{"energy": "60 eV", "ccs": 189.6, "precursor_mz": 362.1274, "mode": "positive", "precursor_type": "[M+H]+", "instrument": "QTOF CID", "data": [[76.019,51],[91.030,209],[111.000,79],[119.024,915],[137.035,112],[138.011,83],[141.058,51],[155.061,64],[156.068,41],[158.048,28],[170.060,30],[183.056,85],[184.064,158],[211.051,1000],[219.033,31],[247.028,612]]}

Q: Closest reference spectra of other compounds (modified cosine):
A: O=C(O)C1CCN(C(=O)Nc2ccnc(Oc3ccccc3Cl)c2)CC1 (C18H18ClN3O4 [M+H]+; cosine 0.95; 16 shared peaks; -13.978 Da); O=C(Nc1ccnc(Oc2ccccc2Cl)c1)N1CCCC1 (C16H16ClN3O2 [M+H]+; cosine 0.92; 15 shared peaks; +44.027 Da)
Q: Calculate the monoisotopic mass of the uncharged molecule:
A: 361.1193
Q: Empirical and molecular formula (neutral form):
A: C18H20ClN3O3
Q: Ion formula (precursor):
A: C18H21ClN3O3+
Q: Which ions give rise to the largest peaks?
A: 247.028 C12H8ClN2O2+, 119.024 C6H3N2O+, 91.030 C5H3N2+
Q: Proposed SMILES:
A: CC1CN(C(=O)Nc2ccnc(Oc3ccccc3Cl)c2)CC(C)O1
Q: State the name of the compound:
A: (2R,6S)-N-[2-(2-chlorophenoxy)pyridin-4-yl]-2,6-dimethylmorpholine-4-carboxamide
